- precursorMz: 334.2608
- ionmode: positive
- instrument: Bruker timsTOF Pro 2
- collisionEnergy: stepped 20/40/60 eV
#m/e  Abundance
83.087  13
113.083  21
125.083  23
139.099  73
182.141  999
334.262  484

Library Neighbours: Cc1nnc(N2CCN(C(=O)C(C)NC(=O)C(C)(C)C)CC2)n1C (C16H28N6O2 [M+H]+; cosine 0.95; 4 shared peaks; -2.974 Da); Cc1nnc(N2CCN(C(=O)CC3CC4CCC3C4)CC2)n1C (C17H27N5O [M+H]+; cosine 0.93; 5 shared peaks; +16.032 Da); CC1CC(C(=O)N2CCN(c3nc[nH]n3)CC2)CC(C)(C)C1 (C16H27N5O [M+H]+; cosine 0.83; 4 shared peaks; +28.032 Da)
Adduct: [M+H]+
Neutral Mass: 333.2529
Formula: C18H31N5O
Smiles: Cc1nnc(N2CCN(C(=O)C3CC(C)CC(C)(C)C3)CC2)n1C
